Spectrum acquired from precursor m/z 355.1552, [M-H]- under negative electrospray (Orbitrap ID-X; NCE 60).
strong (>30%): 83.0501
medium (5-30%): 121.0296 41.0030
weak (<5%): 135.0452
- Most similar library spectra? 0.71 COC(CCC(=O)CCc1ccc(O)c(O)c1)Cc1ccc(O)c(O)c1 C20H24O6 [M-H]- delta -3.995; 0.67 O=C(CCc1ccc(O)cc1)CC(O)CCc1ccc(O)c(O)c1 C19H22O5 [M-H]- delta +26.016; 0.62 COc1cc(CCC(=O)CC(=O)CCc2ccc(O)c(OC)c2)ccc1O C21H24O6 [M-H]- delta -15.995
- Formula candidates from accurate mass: C21H24O5 (+0.3 ppm), C22H28S2 (-2.2 ppm), C15H25N4O4P (+3.2 ppm); 30 CHNOPSFCl formulas within 5 ppm
- Anyone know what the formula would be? C21H24O5
- Main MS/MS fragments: 135.0452 C8H7O2-, 121.0296 C7H5O2-, 83.0501 C5H7O-, 41.0030 C2HO-
- How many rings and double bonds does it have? 10
- Exam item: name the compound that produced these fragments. Gingerenone A
- SMILES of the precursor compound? COc1cc(CCC=CC(=O)CCc2ccc(O)c(OC)c2)ccc1O
- Most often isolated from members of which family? Zingiberaceae
